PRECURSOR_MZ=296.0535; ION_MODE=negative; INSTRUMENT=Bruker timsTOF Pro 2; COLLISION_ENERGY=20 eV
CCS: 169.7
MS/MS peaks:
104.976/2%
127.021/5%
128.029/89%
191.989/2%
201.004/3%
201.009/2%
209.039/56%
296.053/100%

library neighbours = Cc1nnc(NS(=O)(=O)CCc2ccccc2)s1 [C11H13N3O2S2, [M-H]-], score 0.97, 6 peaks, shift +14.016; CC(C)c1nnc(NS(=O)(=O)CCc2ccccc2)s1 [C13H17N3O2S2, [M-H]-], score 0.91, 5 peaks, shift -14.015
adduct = [M-H]-
candidate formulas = C12H15N3O2S2 (+0.7 ppm), C11H11N3O7 (+3.6 ppm), C8H15ClF3NO5 (+5.7 ppm), C10H12N5O4P (-6.4 ppm); 53 CHNOPSFCl formulas within 10 ppm
formula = C12H15N3O2S2
fragments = 128.029 C4H6N3S-
smiles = CCc1nnc(NS(=O)(=O)CCc2ccccc2)s1
